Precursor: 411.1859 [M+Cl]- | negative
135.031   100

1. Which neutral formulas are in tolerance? C21H29FN2O3 (+0.7 ppm), C17H28N8S (+2.0 ppm), C18H33ClF4O (+2.4 ppm); 24 CHNOPSFCl formulas within 5 ppm
2. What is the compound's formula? C21H29FN2O3
3. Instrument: Orbitrap ID-X
4. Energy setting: NCE 30
